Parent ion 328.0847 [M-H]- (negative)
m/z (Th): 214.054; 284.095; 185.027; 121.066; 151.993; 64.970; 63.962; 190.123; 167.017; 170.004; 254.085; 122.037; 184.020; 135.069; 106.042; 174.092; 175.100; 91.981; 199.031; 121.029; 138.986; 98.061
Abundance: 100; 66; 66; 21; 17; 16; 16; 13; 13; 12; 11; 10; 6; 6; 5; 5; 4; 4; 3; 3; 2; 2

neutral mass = 329.0933
formula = C14H19NO6S
groups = carboxylic acid; methoxy; sulfonamide; benzene ring
smiles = COc1ccc(S(=O)(=O)N(C)C2CCOC2)c(CC(=O)O)c1
instrument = Orbitrap ID-X
collision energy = stepped or merged NCE 20/45/60
